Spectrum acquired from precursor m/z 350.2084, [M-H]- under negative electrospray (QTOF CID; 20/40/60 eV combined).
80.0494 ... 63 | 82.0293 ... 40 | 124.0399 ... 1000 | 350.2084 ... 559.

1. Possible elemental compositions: C18H29N3O4 (-0.4 ppm), C13H30ClN7O2 (+2.1 ppm), C11H29N9O2S (-2.3 ppm), C16H28F3N3O2 (+6.6 ppm); 26 CHNOPSFCl formulas within 10 ppm
2. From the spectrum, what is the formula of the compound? C18H29N3O4
3. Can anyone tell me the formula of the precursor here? C18H28N3O4-
4. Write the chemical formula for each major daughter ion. 124.0399 C6H6NO2-, 82.0293 C4H4NO-, 80.0494 C5H6N-
5. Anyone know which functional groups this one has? amide, tertiary amine, pyridine, morpholine
6. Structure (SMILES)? Cc1cc(O)cc(=O)n1CCC(=O)NCC(C(C)C)N1CCOCC1
7. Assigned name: 3-(4-hydroxy-6-methyl-2-oxo-1,2-dihydropyridin-1-yl)-N-[3-methyl-2-(morpholin-4-yl)butyl]propanamide
